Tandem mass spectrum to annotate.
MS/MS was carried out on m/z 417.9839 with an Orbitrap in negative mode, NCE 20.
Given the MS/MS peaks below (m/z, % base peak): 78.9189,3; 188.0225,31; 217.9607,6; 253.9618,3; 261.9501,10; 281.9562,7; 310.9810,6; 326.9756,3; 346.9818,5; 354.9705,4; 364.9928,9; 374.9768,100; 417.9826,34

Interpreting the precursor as [M-H]- gives M = 417.9839 + 1.0073, i.e. 418.9912 Da.
Elemental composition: C17H11BrFN3O4, -1.2 ppm, RDBE 13.
Peak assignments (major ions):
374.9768 C16H9BrFN2O3-, loss of isocyanic acid (CHNO)
310.9810 C15H8BrN2O-, loss of C2H2FNO3
261.9501 C11H5BrNO2-, loss of C6H5FN2O2
253.9618 C10H6BrFNO-, loss of C7H4N2O3
188.0225 C9H4N2O3-, loss of C8H6BrFNO
The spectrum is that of Ranirestat, C17H11BrFN3O4, SMILES O=C1CC2(C(=O)N1)C(=O)N(Cc1ccc(Br)cc1F)C(=O)c1cccn12.
